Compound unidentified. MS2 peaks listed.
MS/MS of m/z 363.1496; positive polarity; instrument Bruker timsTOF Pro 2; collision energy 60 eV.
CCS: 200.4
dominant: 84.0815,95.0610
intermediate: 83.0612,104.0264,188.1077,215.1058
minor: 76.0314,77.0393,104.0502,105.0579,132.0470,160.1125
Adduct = [M+H]+
Formula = C17H22N4O3S
Name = N-[(1-methyl-1H-pyrazol-5-yl)methyl]-4-(piperidine-1-sulfonyl)benzamide
Smiles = Cn1nccc1CNC(=O)c1ccc(S(=O)(=O)N2CCCCC2)cc1
